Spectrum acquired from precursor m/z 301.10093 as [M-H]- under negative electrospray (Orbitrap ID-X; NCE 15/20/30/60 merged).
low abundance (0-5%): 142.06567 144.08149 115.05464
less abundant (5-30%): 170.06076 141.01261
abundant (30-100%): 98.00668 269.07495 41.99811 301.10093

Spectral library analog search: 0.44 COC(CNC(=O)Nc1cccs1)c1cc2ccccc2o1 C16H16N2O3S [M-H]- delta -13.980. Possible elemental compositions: C10H21Cl2FN4O (+1.9 ppm), C16H18N2O2S (-2.3 ppm), C9H21ClFN4O2P (+2.4 ppm), C9H18N8S2 (-4.6 ppm), C10H23ClN2O4S (+5.0 ppm); 25 CHNOPSFCl formulas within 5 ppm. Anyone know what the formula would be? C16H18N2O2S. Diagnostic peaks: 41.99811 = cyanate. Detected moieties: methoxy; urea; benzene ring; thiophene. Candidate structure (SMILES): COC1(CNC(=O)Nc2cccs2)Cc2ccccc2C1.
